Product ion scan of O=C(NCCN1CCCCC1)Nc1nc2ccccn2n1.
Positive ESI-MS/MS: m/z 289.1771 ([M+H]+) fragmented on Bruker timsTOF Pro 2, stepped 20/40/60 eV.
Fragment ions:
- over 30%: 161.047 [C7H5N4O+] / 289.177 [C14H21N6O+]
- 5 to 30%: 204.089 [C9H10N5O+] / 129.139 [C7H17N2+] / 112.113 [C7H14N+] / 135.067 [C6H7N4+] / 155.119 [C8H15N2O+]
- up to 5%: 160.062 [C7H6N5+]
